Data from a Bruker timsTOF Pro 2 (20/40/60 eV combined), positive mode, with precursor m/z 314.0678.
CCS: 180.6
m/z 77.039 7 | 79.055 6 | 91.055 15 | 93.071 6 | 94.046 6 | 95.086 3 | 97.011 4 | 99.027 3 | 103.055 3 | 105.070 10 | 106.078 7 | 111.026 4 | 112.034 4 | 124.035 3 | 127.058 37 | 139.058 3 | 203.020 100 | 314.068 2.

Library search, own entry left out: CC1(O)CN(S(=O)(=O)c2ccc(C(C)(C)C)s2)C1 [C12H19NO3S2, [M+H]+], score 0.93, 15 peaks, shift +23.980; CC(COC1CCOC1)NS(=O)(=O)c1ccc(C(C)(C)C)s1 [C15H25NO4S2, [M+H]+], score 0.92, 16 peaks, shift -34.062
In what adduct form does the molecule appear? [M+H]+
Provide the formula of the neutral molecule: C11H17F2NO3S2
Which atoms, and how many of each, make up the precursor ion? C11H18F2NO3S2+
Which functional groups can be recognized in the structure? alcohol; sulfonamide; thiophene
Putative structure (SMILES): CC(C)(C)c1ccc(S(=O)(=O)NCC(F)(F)CO)s1
